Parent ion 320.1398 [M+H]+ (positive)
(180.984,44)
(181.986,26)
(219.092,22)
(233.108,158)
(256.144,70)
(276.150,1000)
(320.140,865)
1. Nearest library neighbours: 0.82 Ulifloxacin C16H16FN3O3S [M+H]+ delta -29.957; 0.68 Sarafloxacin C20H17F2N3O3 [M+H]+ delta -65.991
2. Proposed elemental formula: C16H18FN3O3
3. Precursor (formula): C16H19FN3O3+
4. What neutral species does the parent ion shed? CO2 (carbon dioxide) to 276.150
5. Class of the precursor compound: Quinoline carboxylic acids
6. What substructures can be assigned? carboxylic acid; secondary amine; aniline nitrogen; benzene ring; pyridine; piperazine; aryl fluoride
7. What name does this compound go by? norfloxacin
8. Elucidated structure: CCn1cc(C(=O)O)c(=O)c2cc(F)c(N3CCNCC3)cc21
9. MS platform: Orbitrap ID-X
10. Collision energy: 20% (normalized)
